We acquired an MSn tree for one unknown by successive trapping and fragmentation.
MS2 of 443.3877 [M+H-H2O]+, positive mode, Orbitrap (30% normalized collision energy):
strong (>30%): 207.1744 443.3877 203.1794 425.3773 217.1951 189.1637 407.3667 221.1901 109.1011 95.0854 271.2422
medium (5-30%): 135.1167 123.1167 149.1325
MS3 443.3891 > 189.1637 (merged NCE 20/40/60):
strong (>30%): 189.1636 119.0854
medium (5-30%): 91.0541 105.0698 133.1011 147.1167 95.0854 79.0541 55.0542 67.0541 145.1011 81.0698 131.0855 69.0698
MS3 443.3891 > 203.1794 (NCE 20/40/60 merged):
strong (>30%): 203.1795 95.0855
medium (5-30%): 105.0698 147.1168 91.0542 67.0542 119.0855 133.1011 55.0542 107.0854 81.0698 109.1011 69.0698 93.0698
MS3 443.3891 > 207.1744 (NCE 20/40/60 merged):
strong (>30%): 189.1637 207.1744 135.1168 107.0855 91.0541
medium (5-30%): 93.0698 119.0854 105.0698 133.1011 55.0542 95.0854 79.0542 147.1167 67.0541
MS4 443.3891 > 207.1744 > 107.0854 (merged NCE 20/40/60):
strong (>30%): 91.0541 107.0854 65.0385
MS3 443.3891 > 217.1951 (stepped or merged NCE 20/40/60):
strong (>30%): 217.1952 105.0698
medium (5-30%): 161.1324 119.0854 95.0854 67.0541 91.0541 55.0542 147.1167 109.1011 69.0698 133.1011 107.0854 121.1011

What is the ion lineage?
C30H51O2+ -(C16H30O2)-> C14H21+
C30H51O2+ -(C15H28O2)-> C15H23+
C30H51O2+ -(C16H28O)-> C14H23O+ -(C6H12O)-> C8H11+
C30H51O2+ -(C14H26O2)-> C16H25+
Question: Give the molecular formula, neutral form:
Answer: C30H52O3
Question: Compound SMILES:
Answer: CC(C)=CCCC(C)(O)C1CCC2(C)C1C(O)CC1C3(C)CCC(O)C(C)(C)C3CCC12C
Question: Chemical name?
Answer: Protopanaxadiol
